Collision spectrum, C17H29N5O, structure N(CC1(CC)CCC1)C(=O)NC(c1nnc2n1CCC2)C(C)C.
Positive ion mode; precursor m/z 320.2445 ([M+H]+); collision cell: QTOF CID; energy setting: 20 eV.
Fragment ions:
[110.0716] 22 <C5H8N3+>, [164.1186] 8 <C9H14N3+>, [181.1453] 100 <C9H17N4+>, [207.1246] 50 <C10H15N4O+>, [320.2447] 37 <C17H30N5O+>
